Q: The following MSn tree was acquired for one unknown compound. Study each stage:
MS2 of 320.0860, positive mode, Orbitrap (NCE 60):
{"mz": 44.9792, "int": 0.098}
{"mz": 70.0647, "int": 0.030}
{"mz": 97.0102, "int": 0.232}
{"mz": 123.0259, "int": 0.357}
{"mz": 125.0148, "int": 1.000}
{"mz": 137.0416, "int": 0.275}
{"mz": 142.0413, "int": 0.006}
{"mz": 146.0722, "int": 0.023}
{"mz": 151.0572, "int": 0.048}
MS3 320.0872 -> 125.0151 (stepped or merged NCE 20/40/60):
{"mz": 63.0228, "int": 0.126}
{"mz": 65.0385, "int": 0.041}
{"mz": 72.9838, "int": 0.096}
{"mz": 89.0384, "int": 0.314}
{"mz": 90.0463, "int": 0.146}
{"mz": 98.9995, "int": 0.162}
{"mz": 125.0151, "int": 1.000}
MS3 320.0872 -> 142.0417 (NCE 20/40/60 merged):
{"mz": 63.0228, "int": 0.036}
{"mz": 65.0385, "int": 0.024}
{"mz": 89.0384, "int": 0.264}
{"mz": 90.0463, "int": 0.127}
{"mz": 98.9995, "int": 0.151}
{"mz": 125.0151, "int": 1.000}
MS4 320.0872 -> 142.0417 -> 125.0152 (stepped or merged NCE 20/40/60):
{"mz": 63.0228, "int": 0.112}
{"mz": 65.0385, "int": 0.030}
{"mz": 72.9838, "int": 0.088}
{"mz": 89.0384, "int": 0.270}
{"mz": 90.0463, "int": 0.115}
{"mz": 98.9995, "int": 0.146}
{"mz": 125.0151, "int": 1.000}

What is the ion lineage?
C17H19ClNOS+ -(C10H13NOS)-> C7H6Cl+
C17H19ClNOS+ -(C10H10OS)-> C7H9ClN+ -(H3N)-> C7H6Cl+
Adduct: [M+H]+. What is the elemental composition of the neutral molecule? C17H18ClNOS. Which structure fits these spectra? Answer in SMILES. O=C(CCSc1ccc(C)cc1)NCc1ccccc1Cl. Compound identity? N-(2-chlorobenzyl)-3-[(4-methylphenyl)sulfanyl]propanamide.
